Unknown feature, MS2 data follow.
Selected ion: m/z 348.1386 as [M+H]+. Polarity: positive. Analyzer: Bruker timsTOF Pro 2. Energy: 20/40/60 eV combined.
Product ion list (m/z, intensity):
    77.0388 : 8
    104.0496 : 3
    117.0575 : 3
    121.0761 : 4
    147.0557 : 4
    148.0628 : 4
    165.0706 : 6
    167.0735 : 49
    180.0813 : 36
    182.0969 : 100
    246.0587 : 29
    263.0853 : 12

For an [M+H]+ ion, the uncharged species has mass 348.1386 - 1.0073 = 347.1313 Da.
formula_candidates=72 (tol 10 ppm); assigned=C17H21N3O3S; error=+2.8 ppm; rdbe=9
Fragment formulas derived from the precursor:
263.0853 C13H15N2O2S+, loss of C4H7NO
246.0587 C13H12NO2S+, loss of C4H10N2O
148.0628 C8H8N2O+, loss of C9H14NO2S
147.0557 C8H7N2O+, loss of C9H15NO2S
121.0761 C7H9N2+, loss of C10H13NO3S
104.0496 C7H6N+, loss of C10H16N2O3S
77.0388 C6H5+, loss of C11H17N3O3S; phenyl
Pieces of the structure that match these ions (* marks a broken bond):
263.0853 *NCc1ccccc1NS(=O)(=O)c1ccccc1
246.0587 *Cc1ccccc1NS(=O)(=O)c1ccccc1
121.0761 *NCc1ccccc1N*
77.0388 *c1ccccc1
Assigned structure CCCNC(=O)NCc1ccccc1NS(=O)(=O)c1ccccc1; molecular formula C17H21N3O3S.
